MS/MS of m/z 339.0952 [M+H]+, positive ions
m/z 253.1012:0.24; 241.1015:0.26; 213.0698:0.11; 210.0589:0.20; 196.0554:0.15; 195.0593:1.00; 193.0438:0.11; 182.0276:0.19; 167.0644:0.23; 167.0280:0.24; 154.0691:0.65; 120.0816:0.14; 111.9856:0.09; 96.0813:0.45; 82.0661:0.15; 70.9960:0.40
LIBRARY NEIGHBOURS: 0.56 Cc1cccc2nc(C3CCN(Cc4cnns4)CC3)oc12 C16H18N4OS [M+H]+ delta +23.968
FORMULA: C14H18N4O2S2
FRAGMENTS: 195.0593 C9H11N2OS+, 154.0691 C8H12NS+, 96.0813 C6H10N+
RDBE: 8
SMILES: CCOC(=O)c1csc(C2CCN(Cc3csnn3)CC2)n1
INSTRUMENT: Bruker timsTOF Pro 2
COLLISION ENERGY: 40 eV
CCS: 174.3
